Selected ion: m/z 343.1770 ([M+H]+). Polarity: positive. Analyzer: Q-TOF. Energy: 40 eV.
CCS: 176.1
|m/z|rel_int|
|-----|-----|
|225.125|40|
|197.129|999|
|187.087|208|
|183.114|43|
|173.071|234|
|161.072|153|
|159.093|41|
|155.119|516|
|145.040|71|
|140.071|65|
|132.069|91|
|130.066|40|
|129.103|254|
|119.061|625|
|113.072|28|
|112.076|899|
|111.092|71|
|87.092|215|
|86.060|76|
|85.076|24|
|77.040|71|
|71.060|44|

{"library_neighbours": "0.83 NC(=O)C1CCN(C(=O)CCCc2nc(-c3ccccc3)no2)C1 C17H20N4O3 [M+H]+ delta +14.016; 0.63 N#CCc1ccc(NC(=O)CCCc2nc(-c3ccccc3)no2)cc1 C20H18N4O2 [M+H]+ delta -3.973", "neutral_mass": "342.1692", "candidate_formulas": "C15H31FO3S2 (-0.4 ppm), C18H22N4O3 (+1.6 ppm), C16H24F2N4S (+2.2 ppm), C13H28F2N4S2 (-7.7 ppm); 49 CHNOPSFCl formulas within 10 ppm", "formula": "C18H22N4O3", "smiles": "CC(=O)N1CCN(C(=O)CCCc2nc(-c3ccccc3)no2)CC1"}
